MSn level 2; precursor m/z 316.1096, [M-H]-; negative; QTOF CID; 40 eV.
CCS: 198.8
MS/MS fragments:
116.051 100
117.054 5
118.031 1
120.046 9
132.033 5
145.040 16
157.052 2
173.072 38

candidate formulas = C19H15N3O2 (+1.4 ppm), C9H21F2N5OS2 (+4.2 ppm), C14H15F4N3O (+5.5 ppm), C11H22ClF2N3OS (+9.0 ppm); 50 CHNOPSFCl formulas within 10 ppm
formula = C19H15N3O2
precursor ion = C19H14N3O2-
fragments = 173.072 C10H9N2O-, 145.040 C8H5N2O-, 132.033 C7H4N2O-, 120.046 C7H6NO-, 116.051 C8H6N-
smiles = c12ccc(NC(=O)c3c[nH]c4ccccc34)cc1nc(C1CC1)o2
name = N-(2-cyclopropyl-1,3-benzoxazol-5-yl)-1H-indole-3-carboxamide
